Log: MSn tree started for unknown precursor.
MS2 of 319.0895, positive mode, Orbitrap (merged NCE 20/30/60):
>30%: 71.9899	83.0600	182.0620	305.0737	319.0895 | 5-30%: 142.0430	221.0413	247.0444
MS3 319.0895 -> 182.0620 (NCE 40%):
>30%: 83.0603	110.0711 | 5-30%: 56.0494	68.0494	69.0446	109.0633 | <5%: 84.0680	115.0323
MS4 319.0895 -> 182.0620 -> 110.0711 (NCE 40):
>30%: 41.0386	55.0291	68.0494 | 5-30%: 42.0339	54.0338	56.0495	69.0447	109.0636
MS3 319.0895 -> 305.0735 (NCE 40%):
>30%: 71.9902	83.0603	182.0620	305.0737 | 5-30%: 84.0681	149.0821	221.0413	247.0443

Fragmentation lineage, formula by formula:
C11H19N4O3S2+ -(C4H9O3S)-> C7H10N4S+
C11H19N4O3S2+ -(CH2)-> C10H17N4O3S2+
1. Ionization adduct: [M+H]+
2. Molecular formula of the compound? C11H18N4O3S2
3. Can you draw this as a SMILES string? O=S(=O)(C1CC1)N1CCN(c2nc(COC)ns2)CC1
